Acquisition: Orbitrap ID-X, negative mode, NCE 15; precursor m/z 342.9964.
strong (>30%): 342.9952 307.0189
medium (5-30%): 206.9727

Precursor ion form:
[M+Cl]-
What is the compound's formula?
C12H13BrN4O
Suggested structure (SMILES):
C(=O)(NCC(C)n1cncn1)c1cccc(Br)c1
